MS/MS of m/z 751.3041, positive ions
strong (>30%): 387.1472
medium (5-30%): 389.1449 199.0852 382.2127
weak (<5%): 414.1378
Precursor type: [2M+Na]+
Top-ranked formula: C17H24N4O3S
Which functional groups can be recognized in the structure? amide, sulfonamide, pyridine, piperidine
Putative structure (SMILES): CCCC1CCCN(C(=O)CNS(=O)(=O)c2c[nH]c3ncccc23)C1
Which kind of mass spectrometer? Bruker timsTOF Pro 2
Energy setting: 60 eV
CCS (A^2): 277.7
